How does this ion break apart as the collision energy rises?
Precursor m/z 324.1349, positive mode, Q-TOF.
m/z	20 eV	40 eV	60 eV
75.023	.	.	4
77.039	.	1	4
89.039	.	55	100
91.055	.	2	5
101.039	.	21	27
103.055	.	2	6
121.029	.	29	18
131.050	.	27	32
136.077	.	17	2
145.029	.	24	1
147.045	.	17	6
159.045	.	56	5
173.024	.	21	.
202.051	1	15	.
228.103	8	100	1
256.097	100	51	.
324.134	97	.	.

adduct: [M+H]+
fragments: 256.097 C15H14NO3+; 228.103 C14H14NO2+; 202.051 C11H8NO3+; 173.024 C10H5O3+; 147.045 C9H7O2+; 145.029 C9H5O2+; 131.050 C9H7O+; 101.039 C8H5+
formula: C18H17N3O3
smiles: O=C(c1cc(=O)c2ccccc2o1)N1CCCC(n2cccn2)C1
